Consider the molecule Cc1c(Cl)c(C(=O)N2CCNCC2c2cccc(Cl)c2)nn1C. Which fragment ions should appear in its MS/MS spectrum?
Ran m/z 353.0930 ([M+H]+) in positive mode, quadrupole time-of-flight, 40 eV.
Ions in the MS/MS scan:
mz,intensity,formula
156.0327,100,C6H7ClN3+
157.0167,92,C6H6ClN2O+
180.0579,3,C10H11ClN+
200.0588,57,C8H11ClN3O+
206.0372,2,C11H9ClNO+
336.0690,2,C16H16Cl2N3O+
